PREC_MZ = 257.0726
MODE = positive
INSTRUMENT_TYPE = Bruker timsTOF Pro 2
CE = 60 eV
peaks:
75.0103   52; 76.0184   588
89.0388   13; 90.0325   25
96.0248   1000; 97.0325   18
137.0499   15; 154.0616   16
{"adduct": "[M+H-CH3OH]+", "candidate_formulas": "C17H17ClO2 (-0.6 ppm), C15H13FN2O3 (+1.8 ppm), C8H21N2O5PS (+2.3 ppm), C11H22Cl2O4 (+7.0 ppm), C8H18F2N4OS2 (+8.8 ppm); 47 CHNOPSFCl formulas within 10 ppm", "formula": "C15H13FN2O3", "precursor_ion": "C14H10FN2O2+", "fragments": "96.0248 C5H3FN+; 76.0184 C5H2N+; 75.0103 C5HN+", "smiles": "COC(=O)c1ccccc1N(C)C(=O)c1cncc(F)c1"}
